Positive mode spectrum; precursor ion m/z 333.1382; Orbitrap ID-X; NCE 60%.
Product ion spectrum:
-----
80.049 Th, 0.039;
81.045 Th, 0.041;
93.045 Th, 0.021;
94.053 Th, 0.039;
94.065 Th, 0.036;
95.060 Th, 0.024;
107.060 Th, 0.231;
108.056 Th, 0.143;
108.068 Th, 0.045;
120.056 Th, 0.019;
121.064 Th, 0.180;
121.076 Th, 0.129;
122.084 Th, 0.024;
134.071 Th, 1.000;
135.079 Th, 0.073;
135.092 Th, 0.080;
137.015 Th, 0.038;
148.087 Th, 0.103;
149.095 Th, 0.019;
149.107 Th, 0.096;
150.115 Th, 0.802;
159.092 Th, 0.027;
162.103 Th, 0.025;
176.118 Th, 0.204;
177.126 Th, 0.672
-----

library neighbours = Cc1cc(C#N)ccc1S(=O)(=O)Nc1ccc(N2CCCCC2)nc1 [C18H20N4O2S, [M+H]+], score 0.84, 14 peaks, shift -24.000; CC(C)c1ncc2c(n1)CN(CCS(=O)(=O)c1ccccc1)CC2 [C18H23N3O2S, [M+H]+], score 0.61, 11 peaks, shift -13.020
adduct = [M+H]+
formula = C16H20N4O2S
precursor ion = C16H21N4O2S+
groups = sulfonamide; pyridine; piperidine
smiles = Cc1ccc(S(=O)(=O)Nc2ccc(N3CCCCC3)nc2)cn1
